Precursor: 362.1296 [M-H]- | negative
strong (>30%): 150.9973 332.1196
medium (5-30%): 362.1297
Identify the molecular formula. C16H21N5O3S. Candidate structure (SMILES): C1C(CO)C(c2cnn(C)c2)CN1C(=O)Nc1nc2c(s1)COCC2. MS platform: Bruker timsTOF Pro 2. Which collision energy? 20/40/60 eV combined. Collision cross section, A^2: 191.8.
